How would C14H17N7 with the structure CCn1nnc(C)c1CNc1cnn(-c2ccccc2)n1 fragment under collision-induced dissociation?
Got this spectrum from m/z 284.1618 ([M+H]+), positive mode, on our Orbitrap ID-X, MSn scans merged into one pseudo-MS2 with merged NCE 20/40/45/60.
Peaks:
54.0337 (130), 84.0554 (322, C3H6N3+), 96.0555 (142, C4H6N3+), 112.0868 (220, C5H10N3+), 124.0868 (200, C6H10N3+), 125.0946 (258, C6H11N3+), 173.0822 (182, C9H9N4+), 284.1619 (999, C14H18N7+)
